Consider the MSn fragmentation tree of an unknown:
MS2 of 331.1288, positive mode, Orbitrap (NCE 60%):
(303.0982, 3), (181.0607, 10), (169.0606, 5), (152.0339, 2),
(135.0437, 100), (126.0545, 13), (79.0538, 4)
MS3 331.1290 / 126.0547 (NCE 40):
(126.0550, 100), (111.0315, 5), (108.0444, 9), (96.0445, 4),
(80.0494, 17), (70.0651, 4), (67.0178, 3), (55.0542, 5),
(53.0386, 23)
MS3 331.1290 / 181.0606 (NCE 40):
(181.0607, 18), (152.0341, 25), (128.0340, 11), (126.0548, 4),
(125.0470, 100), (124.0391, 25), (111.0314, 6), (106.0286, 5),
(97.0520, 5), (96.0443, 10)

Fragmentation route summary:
C17H19N2O5+, minus C11H11NO3 gives C6H8NO2+
C17H19N2O5+, minus C9H10O2 gives C8H9N2O3+
Question: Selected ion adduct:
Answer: [M+H]+
Question: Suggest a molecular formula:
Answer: C17H18N2O5
Question: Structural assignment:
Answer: CCOc1cn(C)c(C(=O)NCc2ccc3c(c2)OCO3)cc1=O
